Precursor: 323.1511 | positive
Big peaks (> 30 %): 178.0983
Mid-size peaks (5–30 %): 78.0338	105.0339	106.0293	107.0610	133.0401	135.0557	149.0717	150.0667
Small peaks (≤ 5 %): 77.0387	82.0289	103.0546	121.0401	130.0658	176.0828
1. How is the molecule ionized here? [M+H]+
2. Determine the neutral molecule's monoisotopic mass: 322.1430
3. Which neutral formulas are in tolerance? C11H18N10S (+0.5 ppm), C7H21ClF2N8O2 (-1.8 ppm), C18H18N4O2 (+2.6 ppm), C10H22N6O4S (+4.7 ppm), C12H23ClN4O4 (+9.4 ppm); 39 CHNOPSFCl formulas within 10 ppm
4. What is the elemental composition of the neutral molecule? C18H18N4O2
5. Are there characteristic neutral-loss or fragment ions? 77.0387 = phenyl
6. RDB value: 12
7. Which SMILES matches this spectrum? CCNC(=O)c1ccc(NCc2cc(-c3ccccc3)on2)nc1
8. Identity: N-ethyl-6-{[(5-phenyl-1,2-oxazol-3-yl)methyl]amino}pyridine-3-carboxamide
9. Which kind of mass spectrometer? Bruker timsTOF Pro 2
10. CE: 40 eV
11. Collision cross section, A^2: 185.8
